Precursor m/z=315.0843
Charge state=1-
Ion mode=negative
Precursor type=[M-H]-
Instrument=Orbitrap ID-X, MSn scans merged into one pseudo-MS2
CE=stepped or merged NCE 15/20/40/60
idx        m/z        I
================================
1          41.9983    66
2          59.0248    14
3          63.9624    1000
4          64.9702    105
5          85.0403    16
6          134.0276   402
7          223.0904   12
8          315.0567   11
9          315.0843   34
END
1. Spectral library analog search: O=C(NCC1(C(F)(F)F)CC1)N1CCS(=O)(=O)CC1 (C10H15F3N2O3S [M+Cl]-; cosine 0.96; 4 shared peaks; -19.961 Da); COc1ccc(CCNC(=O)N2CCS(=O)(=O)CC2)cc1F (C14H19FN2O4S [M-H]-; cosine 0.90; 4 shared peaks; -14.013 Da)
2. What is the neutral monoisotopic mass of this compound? 316.0915
3. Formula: C13H20N2O3S2
4. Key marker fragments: 41.9983 = cyanate
5. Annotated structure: Cc1ccc(CC(C)NC(=O)N2CCS(=O)(=O)CC2)s1
